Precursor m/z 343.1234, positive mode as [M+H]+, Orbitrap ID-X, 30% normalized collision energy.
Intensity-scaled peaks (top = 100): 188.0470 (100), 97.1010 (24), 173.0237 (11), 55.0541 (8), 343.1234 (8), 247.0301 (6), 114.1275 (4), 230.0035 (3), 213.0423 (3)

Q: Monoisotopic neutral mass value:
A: 342.1169
Q: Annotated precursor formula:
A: C16H24ClN2O2S+
Q: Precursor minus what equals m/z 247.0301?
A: C7H12
Q: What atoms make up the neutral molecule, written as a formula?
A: C16H23ClN2O2S
Q: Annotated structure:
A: COc1cc(NC(=S)NC2CCCCCC2)c(OC)cc1Cl
